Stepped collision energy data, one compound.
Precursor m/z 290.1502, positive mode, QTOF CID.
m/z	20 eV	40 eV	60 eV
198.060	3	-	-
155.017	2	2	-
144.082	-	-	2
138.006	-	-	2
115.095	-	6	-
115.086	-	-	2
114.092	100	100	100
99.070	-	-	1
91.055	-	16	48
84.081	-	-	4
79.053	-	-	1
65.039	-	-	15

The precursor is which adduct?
[M+H]+
MS2 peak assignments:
114.092 C6H12NO+, 91.055 C7H7+, 65.039 C5H5+
Molecular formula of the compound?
C15H19N3O3
Structure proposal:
COc1cccc(-c2noc(CN3CCOCC3C)n2)c1
